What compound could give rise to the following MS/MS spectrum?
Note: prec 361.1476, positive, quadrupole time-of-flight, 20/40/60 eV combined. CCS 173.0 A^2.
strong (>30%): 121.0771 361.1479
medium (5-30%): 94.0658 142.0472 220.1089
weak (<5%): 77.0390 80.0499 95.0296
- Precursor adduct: [M+H]+
- Composition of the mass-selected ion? C18H19F2N4O2+
- Proposed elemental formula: C18H18F2N4O2
- In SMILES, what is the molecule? O=C(NC1CCc2[nH]ncc2C1)C1CC(=O)N(c2ccc(F)cc2F)C1
